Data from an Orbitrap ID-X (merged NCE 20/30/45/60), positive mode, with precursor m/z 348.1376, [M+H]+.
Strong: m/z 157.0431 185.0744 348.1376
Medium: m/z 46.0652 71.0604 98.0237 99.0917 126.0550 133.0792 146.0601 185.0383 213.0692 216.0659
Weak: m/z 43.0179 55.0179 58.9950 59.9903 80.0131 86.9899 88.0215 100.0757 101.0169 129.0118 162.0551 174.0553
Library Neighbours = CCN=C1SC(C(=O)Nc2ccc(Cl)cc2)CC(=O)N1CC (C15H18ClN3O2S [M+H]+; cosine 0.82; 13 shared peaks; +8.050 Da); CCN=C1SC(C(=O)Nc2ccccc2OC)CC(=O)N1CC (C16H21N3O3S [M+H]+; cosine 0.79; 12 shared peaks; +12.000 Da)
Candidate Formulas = C17H21N3O3S (-0.1 ppm), C12H28Cl2N3O2P (+2.0 ppm), C18H14FN7 (+2.5 ppm), C10H24ClFN5O3P (+4.0 ppm); 38 CHNOPSFCl formulas within 5 ppm
Formula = C17H21N3O3S
Smiles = CCN=C1SC(CC(=O)Nc2ccc(C(C)=O)cc2)C(=O)N1CC
